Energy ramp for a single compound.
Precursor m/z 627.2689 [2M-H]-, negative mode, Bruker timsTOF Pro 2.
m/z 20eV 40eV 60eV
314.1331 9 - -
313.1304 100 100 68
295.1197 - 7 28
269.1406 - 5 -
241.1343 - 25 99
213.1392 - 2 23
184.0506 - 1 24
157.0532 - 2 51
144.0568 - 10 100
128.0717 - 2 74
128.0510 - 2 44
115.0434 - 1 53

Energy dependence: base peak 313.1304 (C16H17N4O3-) at low CE -> 144.0568 (C8H6N3-) at high CE.
fragments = 313.1304 C16H17N4O3-, 295.1197 C16H15N4O2-, 184.0506 C10H6N3O-, 144.0568 C8H6N3-, 128.0717 C6H10NO2-, 115.0434 C8H5N-
formula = C16H18N4O3
smiles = N1(C(=O)Cn2cc(-c3ccccc3)nn2)CCCCC1C(=O)O
name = (2R)-1-[2-(4-phenyl-1H-1,2,3-triazol-1-yl)acetyl]piperidine-2-carboxylic acid
